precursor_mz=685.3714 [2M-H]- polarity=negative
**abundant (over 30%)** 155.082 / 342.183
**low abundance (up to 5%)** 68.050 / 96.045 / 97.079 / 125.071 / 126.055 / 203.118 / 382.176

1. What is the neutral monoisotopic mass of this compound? 343.1896
2. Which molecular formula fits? C19H25N3O3
3. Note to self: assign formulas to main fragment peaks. 342.183 C19H24N3O3-; 203.118 C12H15N2O-; 155.082 C7H11N2O2-; 126.055 C6H8NO2-; 68.050 C4H6N-
4. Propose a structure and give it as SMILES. C1CN(C(=O)NCC2CC(c3ccccc3)C2)CCC12NC(=O)CO2
5. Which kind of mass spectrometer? Bruker timsTOF Pro 2
6. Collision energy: stepped 20/40/60 eV
7. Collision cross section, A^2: 269.9
